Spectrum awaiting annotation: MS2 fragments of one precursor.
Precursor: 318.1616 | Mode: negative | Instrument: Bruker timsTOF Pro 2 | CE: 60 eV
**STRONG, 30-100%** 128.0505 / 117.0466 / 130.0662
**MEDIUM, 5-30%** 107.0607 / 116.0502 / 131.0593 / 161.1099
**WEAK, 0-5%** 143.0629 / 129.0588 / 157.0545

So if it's [M-H]-, the molecule itself is 318.1616 + 1.0073 = 319.1689 Da.
formula_candidates=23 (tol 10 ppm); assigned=C20H21N3O; error=+1.3 ppm; rdbe=12
Given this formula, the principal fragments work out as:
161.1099 C10H13N2-, loss of C10H7NO
143.0629 C9H7N2-, loss of C11H13NO
130.0662 C9H8N-, loss of C11H12N2O
129.0588 C9H7N-, loss of C11H13N2O
128.0505 C9H6N-, loss of C11H14N2O
117.0466 C7H5N2-, loss of C13H15NO
116.0502 C8H6N-, loss of C12H14N2O
107.0607 C6H7N2-, loss of C14H13NO
Give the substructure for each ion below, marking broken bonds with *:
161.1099 *Nc1ccccc1N1CCCC1
130.0662 *Cc1c[nH]c2ccccc12
129.0588 *Cc1c[nH]c2ccccc12
128.0505 *Cc1c[nH]c2ccccc12
So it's O=C(Cc1c[nH]c2ccccc12)Nc1ccccc1N1CCCC1, which fits C20H21N3O.
